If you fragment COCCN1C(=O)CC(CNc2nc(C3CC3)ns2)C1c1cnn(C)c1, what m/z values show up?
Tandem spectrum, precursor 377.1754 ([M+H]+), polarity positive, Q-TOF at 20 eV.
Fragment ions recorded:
[95.061, 0.23] "C5H7N2+" | [121.077, 0.04] "C7H9N2+" | [142.087, 0.18] "C7H12NO2+" | [149.071, 0.13] "C8H9N2O+" | [154.044, 0.09] "C6H8N3S+" | [154.087, 0.50] "C8H12NO2+" | [192.114, 0.08] "C10H14N3O+" | [204.114, 0.12] "C11H14N3O+" | [220.055, 0.04] "C10H10N3OS+" | [222.124, 0.03] "C11H16N3O2+" | [224.140, 0.49] "C11H18N3O2+" | [236.140, 0.27] "C12H18N3O2+" | [302.108, 1.00] "C14H16N5OS+" | [304.106, 0.08] | [310.134, 0.07] | [377.176, 0.53] "C17H25N6O2S+"
Collision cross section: 188.7
